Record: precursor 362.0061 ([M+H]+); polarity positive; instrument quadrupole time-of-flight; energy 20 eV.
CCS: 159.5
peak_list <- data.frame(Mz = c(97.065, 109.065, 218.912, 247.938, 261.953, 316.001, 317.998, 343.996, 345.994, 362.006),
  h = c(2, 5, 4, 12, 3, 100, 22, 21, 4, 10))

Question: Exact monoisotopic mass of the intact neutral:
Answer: 360.9983
Question: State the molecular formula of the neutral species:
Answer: C13H16BrNO4S
Question: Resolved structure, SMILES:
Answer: CC1CCC(C(=O)O)CN1S(=O)(=O)c1ccccc1Br
